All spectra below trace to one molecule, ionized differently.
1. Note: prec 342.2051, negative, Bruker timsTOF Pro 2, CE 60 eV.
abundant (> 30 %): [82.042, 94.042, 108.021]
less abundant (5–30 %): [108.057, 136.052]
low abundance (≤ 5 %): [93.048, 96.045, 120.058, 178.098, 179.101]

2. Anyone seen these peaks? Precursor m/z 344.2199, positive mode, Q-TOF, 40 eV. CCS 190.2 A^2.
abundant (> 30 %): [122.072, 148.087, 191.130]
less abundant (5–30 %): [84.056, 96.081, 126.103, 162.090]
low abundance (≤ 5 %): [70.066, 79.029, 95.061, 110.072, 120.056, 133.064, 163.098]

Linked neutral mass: 343.2124 from 342.2051 as [M-H]-; 343.2126 from 344.2199 as [M+H]+
Question: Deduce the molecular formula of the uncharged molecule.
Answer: C17H25N7O
Question: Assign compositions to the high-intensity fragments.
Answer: from the [M-H]- precursor, 136.052 C6H6N3O-, 108.057 C5H6N3-, 108.021 C4H2N3O-, 94.042 C4H4N3-, 82.042 C3H4N3-
Question: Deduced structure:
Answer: CC(C(=O)Nc1ccnn1C(C)C)N1CCN(c2cnccn2)CC1
